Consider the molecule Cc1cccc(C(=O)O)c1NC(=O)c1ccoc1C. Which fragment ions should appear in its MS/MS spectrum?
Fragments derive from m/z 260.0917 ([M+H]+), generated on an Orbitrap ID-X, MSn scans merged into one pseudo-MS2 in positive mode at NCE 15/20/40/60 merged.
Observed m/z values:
<pre>
43.018[0.17]
51.023[0.06] C4H3+
53.038[0.09] C4H5+
77.038[0.32] C6H5+
79.054[0.55] C6H7+
95.049[0.31] C6H7O+
106.065[0.33] C7H8N+
109.028[0.68] C6H5O2+
134.060[1.00] C8H8NO+
160.039[0.02] C9H6NO2+
242.081[0.03] C14H12NO3+
</pre>
